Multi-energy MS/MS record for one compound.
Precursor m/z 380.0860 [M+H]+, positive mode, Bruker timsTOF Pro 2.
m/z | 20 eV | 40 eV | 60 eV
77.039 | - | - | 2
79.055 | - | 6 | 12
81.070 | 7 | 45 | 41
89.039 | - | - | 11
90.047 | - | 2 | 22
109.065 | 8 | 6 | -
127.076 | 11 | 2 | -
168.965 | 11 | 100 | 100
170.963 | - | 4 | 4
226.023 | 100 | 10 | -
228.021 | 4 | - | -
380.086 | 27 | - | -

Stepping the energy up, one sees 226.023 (C10H13BrN+) lose its lead to 168.965 (C7H6Br+).
Q: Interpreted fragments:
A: 226.023 C10H13BrN+; 168.965 C7H6Br+; 127.076 C7H11O2+; 90.047 C7H6+; 89.039 C7H5+; 81.070 C6H9+; 79.055 C6H7+
Q: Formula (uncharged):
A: C18H22BrNO3
Q: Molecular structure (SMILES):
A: O=C(O)C1CCC(C(=O)N(Cc2cccc(Br)c2)C2CC2)CC1
